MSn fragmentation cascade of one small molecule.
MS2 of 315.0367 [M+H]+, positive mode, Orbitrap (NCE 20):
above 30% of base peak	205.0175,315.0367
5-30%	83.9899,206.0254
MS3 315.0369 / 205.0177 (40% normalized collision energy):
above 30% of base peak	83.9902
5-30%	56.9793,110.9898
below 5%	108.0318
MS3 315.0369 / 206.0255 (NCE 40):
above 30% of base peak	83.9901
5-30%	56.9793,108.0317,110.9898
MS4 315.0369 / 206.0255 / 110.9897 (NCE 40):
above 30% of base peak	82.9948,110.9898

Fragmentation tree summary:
C14H11N4OS2+, minus C6H6S gives C8H5N4OS+
C14H11N4OS2+, minus C6H5S gives C8H6N4OS+
Q: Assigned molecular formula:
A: C14H10N4OS2
Q: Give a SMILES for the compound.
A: c1ccc(SCc2nnc3sc(-c4ccco4)nn23)cc1
